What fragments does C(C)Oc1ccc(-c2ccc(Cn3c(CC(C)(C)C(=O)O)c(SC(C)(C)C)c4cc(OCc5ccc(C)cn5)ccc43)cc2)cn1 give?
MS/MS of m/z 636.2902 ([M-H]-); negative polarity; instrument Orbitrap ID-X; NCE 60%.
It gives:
[89.043, 25] [C4H9S-] [175.009, 8] [184.076, 13] [216.048, 10] [217.056, 15] [231.072, 100] [342.995, 9] [372.093, 19] [385.103, 7] [399.116, 9] [400.125, 6] [401.133, 16] [407.139, 17] [427.148, 8] [C26H23N2O2S-] [428.156, 6] [C26H24N2O2S-] [429.164, 20] [C26H25N2O2S-]
